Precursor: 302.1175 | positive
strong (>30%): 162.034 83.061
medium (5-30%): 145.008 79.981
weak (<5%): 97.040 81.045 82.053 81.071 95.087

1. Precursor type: [M+H]+
2. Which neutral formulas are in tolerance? C12H19N3O4S (+2.0 ppm), C11H22Cl2FN3O (-7.2 ppm), C18H14F3N (+7.9 ppm); 42 CHNOPSFCl formulas within 10 ppm
3. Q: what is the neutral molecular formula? C12H19N3O4S
4. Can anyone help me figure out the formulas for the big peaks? 145.008 C4H5N2O2S+, 83.061 C4H7N2+, 79.981 H2NO2S+
5. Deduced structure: Cn1nccc1S(=O)(=O)NC1(CC(=O)O)CCCCC1
6. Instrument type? Bruker timsTOF Pro 2
7. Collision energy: 40 eV
8. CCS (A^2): 164.3
